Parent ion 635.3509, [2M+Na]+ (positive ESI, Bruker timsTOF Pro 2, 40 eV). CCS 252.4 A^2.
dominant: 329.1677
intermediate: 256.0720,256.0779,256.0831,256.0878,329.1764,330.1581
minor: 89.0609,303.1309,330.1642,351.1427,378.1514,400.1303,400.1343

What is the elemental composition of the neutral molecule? C14H22N6O2. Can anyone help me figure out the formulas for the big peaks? 256.0831 C12H10N5O2+. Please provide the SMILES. CCN(CC(=O)NC(C)(C)C)c1nc2c(cnn2C)c(=O)[nH]1.
